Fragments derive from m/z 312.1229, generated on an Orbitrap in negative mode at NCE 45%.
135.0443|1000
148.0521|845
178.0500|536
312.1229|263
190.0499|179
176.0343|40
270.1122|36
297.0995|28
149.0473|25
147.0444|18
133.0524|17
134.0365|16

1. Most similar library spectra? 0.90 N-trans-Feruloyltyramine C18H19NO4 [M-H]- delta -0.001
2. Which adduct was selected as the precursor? [M-H]-
3. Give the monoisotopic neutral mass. 313.1314
4. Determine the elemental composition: C18H19NO4
5. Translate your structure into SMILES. COc1ccc(CCNC(=O)C=Cc2ccc(O)c(O)c2)cc1
6. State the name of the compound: N-Caffeoyl O-methyltyramine
